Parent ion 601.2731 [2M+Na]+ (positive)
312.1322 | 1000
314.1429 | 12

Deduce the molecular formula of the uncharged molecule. C15H19N3O3. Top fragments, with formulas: 312.1322 C15H19N3NaO3+. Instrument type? Bruker timsTOF Pro 2. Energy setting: 20/40/60 eV combined. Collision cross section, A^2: 260.9.
